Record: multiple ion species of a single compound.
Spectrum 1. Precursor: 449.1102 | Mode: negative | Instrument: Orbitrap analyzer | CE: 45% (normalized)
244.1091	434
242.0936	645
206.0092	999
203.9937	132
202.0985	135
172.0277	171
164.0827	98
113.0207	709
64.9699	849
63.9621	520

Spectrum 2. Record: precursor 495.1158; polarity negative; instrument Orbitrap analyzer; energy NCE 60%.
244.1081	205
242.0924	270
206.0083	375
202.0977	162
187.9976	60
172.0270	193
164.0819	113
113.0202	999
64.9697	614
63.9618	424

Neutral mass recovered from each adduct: 450.1175 from 449.1102 as [M-H]-, 450.1176 from 495.1158 as [M+HCOO]-.
FORMULA	C20H20F2N4O4S
FRAGMENTS	from the [M+HCOO]- precursor, 244.1081 C13H14N3O2-; 242.0924 C13H12N3O2-; 202.0977 C11H12N3O-; 64.9697 HO2S-; 63.9618 O2S-
SMILES	Cc1oc(-c2[nH]ncc2C(=O)N2CCCC2)cc1S(=O)(=O)NCc1cc(F)ccc1F
NAME	N-[(2,5-DIFLUOROPHENYL)METHYL]-2-METHYL-5-[4-(PYRROLIDINE-1-CARBONYL)-1H-PYRAZOL-5-YL]FURAN-3-SULFONAMIDE
